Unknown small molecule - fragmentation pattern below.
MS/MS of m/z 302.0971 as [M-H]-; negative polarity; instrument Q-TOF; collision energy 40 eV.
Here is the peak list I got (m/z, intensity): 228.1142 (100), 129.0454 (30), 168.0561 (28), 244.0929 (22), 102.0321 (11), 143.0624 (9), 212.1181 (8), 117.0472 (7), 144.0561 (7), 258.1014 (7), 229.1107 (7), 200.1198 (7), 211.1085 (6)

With [M-H]- as the ion type, we get M = 302.0971 + 1.0073 = 303.1044.
Within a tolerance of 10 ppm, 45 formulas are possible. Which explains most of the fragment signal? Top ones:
C15H17N3O2S +0.8 ppm, 97%
C13H22NO3PS -4.7 ppm, 95%
C8H14FN9OS +5.8 ppm, 93%
The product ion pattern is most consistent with C15H17N3O2S (mass error +0.8 ppm, RDBE 9).
Key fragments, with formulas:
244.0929 C13H14N3S-, loss of C2H2O2
212.1181 C13H14N3-, loss of C2H2O2S
200.1198 C12H14N3-, loss of C3H2O2S
168.0561 C10H6N3-, loss of C5H10O2S
144.0561 C8H6N3-, loss of C7H10O2S
129.0454 C8H5N2-, loss of C7H11NO2S
The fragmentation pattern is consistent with O=C(O)CSc1nc2ccccc2nc1N1CCCCC1, formula C15H17N3O2S.
